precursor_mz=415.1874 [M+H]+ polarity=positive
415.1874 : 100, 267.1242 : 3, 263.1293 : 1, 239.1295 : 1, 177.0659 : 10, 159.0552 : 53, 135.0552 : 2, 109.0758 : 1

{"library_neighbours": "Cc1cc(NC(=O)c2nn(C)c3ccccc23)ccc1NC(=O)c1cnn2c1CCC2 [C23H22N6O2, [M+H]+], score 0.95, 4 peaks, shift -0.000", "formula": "C23H22N6O2", "smiles": "n1cc(C(=O)Nc2ccc(NC(=O)c3nn(C)c4ccccc34)cc2C)n2c1CCC2", "instrument": "Orbitrap ID-X", "collision_energy": "NCE 20"}
